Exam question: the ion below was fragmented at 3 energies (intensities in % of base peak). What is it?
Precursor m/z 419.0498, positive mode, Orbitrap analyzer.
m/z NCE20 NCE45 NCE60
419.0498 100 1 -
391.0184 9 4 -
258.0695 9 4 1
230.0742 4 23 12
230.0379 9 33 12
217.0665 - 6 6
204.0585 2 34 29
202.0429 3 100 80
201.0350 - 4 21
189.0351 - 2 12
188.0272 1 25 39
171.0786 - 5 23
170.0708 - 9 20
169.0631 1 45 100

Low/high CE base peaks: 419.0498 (C19H17Cl2N4OS+) / 169.0631 (C10H7N3+).
Note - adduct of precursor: [M+H]+. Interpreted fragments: 230.0742 C12H12N3S+, 230.0379 C11H8N3OS+, 204.0585 C10H10N3S+, 202.0429 C10H8N3S+, 189.0351 C9H7N3S+, 188.0272 C9H6N3S+, 171.0786 C10H9N3+, 170.0708 C10H8N3+. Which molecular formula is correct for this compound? C19H16Cl2N4OS. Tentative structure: N#Cc1cc2c(nc1SCC(=O)Nc1cc(Cl)ccc1Cl)C1CCN2CC1.
